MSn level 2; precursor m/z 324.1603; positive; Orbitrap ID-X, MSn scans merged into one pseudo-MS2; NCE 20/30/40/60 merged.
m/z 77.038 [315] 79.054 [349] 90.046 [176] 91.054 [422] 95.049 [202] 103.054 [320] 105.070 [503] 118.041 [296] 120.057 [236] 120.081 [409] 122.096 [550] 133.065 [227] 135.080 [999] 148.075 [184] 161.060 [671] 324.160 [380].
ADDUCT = [M+H]+
FORMULA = C20H21NO3
FRAGMENTS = 161.060 C10H9O2+; 135.080 C9H11O+; 122.096 C8H12N+; 105.070 C8H9+; 91.054 C7H7+
GROUPS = imide; methoxy; benzene ring
SMILES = COc1ccc(C2CC(=O)N(c3ccc(C)cc3C)C(=O)C2)cc1
